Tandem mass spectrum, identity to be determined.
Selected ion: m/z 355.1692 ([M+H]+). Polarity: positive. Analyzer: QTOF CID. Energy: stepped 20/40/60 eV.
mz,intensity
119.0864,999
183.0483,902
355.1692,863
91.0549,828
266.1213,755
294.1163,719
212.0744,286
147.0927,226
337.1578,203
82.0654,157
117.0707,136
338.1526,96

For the [M+H]+ case the neutral comes to 355.1692 - 1.0073 = 354.1619 Da.
Formula: C17H26N2O4S, +1.7 ppm, RDBE 6 (one of 62 candidates at 10 ppm).
Main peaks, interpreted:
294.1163 C15H20NO3S+, loss of C2H7NO
266.1213 C14H20NO2S+, loss of C3H7NO2
183.0483 C9H11O2S+, loss of C8H16N2O2
119.0864 C9H11+, loss of C8H16N2O4S
91.0549 C7H7+, loss of C10H20N2O4S; benzyl/tropylium
Interpreted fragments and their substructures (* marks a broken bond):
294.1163 *C(=O)C1CCN(S(=O)(=O)c2ccc(C(C)C)cc2)CC1
266.1213 *C1CCN(S(=O)(=O)c2ccc(C(C)C)cc2)CC1
183.0483 *S(=O)(=O)c1ccc(C(C)C)cc1
119.0864 *c1ccc(C(C)C)cc1
Identified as CC(C)c1ccc(S(=O)(=O)N2CCC(C(=O)NCCO)CC2)cc1 (molecular formula C17H26N2O4S).
